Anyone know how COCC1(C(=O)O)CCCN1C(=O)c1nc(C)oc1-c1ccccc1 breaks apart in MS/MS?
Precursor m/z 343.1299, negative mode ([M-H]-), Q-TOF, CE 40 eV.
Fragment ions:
mz,intensity,formula
103.0544,9,
131.0384,17,C8H5NO-
134.0624,7,C8H8NO-
157.0539,22,C10H7NO-
158.0612,70,C10H8NO-
161.0725,41,
162.0792,39,
184.0404,41,C11H6NO2-
185.0491,100,C11H7NO2-
211.0860,20,
223.0860,10,
223.1238,40,C15H15N2-
225.1059,36,C14H13N2O-
226.0867,9,C14H12NO2-
227.0818,22,C13H11N2O2-
267.1153,51,C16H15N2O2-
CCS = 207.0
